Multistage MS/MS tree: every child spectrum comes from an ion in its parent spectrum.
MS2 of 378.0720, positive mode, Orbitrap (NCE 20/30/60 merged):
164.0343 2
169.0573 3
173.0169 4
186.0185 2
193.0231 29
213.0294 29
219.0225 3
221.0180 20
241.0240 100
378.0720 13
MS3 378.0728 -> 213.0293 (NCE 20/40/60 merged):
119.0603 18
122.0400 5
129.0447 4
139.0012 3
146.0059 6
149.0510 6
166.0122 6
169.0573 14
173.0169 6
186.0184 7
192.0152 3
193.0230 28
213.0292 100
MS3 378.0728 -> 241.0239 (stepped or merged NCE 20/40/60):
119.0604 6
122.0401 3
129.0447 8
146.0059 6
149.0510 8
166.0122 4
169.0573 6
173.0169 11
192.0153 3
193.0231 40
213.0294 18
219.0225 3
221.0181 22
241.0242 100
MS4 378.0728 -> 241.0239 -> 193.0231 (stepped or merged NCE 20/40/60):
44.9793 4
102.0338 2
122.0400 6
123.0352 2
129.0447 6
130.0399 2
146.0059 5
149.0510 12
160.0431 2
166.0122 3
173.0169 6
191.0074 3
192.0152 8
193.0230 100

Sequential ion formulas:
C17H14F2N3O3S+ -(C8H7NO3)-> C9H7F2N2S+
C17H14F2N3O3S+ -(C7H7NO2)-> C10H7F2N2OS+ -(CHFO)-> C9H6FN2S+
{"adduct": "[M+H]+", "formula": "C17H13F2N3O3S", "smiles": "n1c(C(F)F)cc(C)c2c(N)c(C(=O)Nc3ccc4c(c3)OCO4)sc12"}
